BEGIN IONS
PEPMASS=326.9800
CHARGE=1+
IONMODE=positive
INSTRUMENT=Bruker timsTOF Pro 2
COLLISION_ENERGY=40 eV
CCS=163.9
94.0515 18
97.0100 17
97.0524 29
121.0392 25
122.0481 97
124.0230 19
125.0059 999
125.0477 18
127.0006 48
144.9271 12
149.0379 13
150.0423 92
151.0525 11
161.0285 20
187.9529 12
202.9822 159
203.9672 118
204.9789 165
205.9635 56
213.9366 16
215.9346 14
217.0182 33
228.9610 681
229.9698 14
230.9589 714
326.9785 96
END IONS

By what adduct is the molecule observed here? [M+H]+
Formula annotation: C12H11BrN2O2S
Suggested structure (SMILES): Cc1ccc(C(=O)Nc2cc(Br)c(=O)n(C)c2)s1
What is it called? N-(5-bromo-1-methyl-6-oxo-1,6-dihydropyridin-3-yl)-5-methylthiophene-2-carboxamide
